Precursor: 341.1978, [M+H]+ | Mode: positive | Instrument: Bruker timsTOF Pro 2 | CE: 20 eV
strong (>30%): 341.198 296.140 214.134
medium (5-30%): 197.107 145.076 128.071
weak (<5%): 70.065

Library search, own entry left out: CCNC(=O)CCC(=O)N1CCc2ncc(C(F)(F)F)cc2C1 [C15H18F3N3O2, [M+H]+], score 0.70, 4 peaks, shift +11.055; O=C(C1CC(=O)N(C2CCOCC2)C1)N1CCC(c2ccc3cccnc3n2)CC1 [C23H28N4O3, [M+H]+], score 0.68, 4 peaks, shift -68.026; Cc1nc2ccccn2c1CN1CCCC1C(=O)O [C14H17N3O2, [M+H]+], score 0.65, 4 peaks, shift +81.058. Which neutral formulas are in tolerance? C19H24N4O2 (+1.8 ppm), C15H29FO7 (+2.3 ppm), C9H22F2N10O2 (+2.9 ppm), C17H23F3N4 (+8.9 ppm), C19H29FO2S (+9.7 ppm); 37 CHNOPSFCl formulas within 10 ppm. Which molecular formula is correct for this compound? C19H24N4O2. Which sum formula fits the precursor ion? C19H25N4O2+. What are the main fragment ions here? 296.140 C17H18N3O2+; 214.134 C13H16N3+; 145.076 C9H9N2+. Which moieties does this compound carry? amide; benzene ring; pyrrolidine; imidazole. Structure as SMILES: CCNC(=O)CCC(=O)N1CCCC1c1nc(-c2ccccc2)c[nH]1. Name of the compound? N-ethyl-4-oxo-4-[2-(4-phenyl-1H-imidazol-2-yl)pyrrolidin-1-yl]butanamide.
